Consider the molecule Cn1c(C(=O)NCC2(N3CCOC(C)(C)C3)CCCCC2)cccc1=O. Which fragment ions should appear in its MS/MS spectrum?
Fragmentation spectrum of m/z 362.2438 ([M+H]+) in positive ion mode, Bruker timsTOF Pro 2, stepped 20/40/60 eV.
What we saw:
67.054 5
93.070 3
94.029 3
95.086 32
98.097 4
108.045 40
110.060 7
116.107 57
121.040 18
122.061 15
136.040 21
153.066 50
165.066 4
247.144 76
362.244 100
CCS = 190.6
